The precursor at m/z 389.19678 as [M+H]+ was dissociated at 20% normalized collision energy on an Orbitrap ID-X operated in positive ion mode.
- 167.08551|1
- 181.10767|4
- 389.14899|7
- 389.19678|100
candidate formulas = C23H24N4O2 (-1.1 ppm), C14H26FN8O2P (-1.4 ppm), C12H26F2N6O6 (+3.4 ppm), C13H33N4O5PS (-3.7 ppm); 43 CHNOPSFCl formulas within 5 ppm
formula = C23H24N4O2
groups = amide; benzene ring; morpholine; pyrimidine
smiles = O=C(CC(c1ccccc1)c1ccccc1)Nc1cc(N2CCOCC2)ncn1
